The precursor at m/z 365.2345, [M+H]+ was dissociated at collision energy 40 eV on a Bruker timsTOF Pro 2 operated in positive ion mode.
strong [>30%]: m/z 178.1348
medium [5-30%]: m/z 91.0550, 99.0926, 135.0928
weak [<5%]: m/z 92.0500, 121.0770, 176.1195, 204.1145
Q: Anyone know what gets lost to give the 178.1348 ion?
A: C12H13NO
Q: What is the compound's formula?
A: C22H28N4O
Q: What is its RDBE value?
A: 11
Q: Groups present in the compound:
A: tertiary amine, urea, benzene ring, pyridine, piperazine
Q: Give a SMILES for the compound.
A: O=C(NC(Cc1ccccc1)C1CC1)N1CCN(Cc2ccccn2)CC1
Q: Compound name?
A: N-(1-cyclopropyl-2-phenylethyl)-4-[(pyridin-2-yl)methyl]piperazine-1-carboxamide
